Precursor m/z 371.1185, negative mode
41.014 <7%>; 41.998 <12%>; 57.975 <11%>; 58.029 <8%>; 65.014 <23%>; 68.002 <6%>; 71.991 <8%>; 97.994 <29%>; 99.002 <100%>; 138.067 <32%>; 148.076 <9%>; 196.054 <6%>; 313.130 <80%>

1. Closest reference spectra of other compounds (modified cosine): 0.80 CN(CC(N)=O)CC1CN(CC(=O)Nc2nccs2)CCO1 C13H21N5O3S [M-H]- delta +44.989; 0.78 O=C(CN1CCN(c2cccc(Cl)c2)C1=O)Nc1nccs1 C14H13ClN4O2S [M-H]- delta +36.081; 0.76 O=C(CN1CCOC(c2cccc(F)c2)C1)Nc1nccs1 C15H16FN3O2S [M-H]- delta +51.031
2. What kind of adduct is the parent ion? [M-H]-
3. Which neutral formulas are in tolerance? C18H20N4O3S (+0.4 ppm), C13H24O12 (-2.7 ppm), C16H27Cl2FO4 (-3.4 ppm); 52 CHNOPSFCl formulas within 5 ppm
4. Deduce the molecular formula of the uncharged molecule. C18H20N4O3S
5. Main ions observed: 148.076 C9H10NO-, 99.002 C3H3N2S-, 97.994 C3H2N2S-, 58.029 C2H4NO-, 41.998 CNO-
6. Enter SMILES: CC(=O)NCc1ccc(C(=O)N2CCCC2C(=O)Nc2nccs2)cc1
7. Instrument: Orbitrap ID-X
8. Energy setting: NCE 60
